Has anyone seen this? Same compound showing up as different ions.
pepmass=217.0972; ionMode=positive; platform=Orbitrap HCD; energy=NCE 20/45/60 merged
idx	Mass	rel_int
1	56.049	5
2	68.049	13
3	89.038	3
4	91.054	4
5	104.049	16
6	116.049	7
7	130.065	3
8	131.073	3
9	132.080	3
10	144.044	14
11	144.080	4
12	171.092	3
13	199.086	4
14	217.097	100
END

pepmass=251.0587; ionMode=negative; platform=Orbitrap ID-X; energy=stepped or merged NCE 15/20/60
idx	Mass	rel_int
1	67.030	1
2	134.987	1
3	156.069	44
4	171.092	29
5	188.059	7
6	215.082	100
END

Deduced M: 216.0899 from 217.0972 as [M+H]+; 216.0893 from 251.0587 as [M+Cl]-.
FORMULA: C12H12N2O2
FRAGMENTS: from the [M+H]+ precursor, 199.086 C12H11N2O+
SMILES: CCc1[nH]c(-c2ccccc2)nc1C(=O)O
